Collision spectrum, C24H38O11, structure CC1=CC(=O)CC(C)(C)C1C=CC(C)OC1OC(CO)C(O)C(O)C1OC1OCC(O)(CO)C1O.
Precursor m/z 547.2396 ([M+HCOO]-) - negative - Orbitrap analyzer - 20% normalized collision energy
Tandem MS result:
strong (>30%): 149.046 233.066 293.086
medium (5-30%): 89.024 131.035 161.046 191.056 311.097
